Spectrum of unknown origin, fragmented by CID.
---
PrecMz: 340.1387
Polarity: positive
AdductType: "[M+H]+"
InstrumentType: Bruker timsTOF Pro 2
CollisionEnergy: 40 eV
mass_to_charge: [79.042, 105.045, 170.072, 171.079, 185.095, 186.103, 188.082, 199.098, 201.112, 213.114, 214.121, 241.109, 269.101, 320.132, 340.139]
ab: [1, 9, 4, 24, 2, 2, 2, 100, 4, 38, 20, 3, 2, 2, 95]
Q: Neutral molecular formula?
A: C15H16F3N5O
Q: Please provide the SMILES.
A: c1(C)cc(N(C)CC(=O)NCC(F)(F)F)nc(-c2ccncc2)n1
